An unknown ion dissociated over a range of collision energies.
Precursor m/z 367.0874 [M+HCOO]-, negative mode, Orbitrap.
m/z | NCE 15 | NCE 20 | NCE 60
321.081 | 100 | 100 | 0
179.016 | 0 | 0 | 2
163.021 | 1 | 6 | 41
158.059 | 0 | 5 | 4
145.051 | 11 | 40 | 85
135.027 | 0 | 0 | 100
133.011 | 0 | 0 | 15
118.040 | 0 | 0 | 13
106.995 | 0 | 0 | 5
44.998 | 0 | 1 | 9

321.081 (C17H13N4OS-) dominates at low energy and 135.027 (C8H7S-) at high energy.
formula	C17H14N4OS
smiles	c1coc(C(CNc2ncnc3ncccc23)c2ccsc2)c1
